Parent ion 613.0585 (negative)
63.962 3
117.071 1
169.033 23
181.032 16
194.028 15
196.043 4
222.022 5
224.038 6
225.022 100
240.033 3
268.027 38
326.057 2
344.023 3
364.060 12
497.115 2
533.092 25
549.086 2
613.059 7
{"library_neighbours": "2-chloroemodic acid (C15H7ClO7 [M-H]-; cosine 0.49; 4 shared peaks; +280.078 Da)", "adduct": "[M-H]-", "candidate_formulas": "C33H24Cl2N2O2S2 (+0.2 ppm), C19H15F5N6O12 (-1.7 ppm), C29H24Cl2N2O7S (-3.8 ppm), C20H16F2N8O11S (+5.0 ppm); 587 CHNOPSFCl formulas within 5 ppm", "formula": "C29H24Cl2N2O7S", "precursor_ion": "C29H23Cl2N2O7S-", "class": "Carboxylic acids and derivatives / Amino acids, peptides, and analogues", "smiles": "CS(=O)(=O)c1cccc(CC(NC(=O)c2c(Cl)cc3c(c2Cl)CCN(C(=O)c2ccc4ccoc4c2)C3)C(=O)O)c1", "name": "Lifitegrast", "instrument": "Orbitrap ID-X", "collision_energy": "NCE 30%"}
